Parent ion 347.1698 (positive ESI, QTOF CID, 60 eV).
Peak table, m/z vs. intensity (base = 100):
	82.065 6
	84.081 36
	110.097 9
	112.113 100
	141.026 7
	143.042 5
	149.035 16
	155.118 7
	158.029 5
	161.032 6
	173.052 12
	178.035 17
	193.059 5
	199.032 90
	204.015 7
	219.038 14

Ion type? [M+H]+
Best-fit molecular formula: C15H21F3N4O2
Top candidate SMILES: CCN1CCC(NC(=O)Nc2cnc(C(F)(F)F)cc2OC)CC1
Compound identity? 3-(1-ethylpiperidin-4-yl)-1-[4-methoxy-6-(trifluoromethyl)pyridin-3-yl]urea
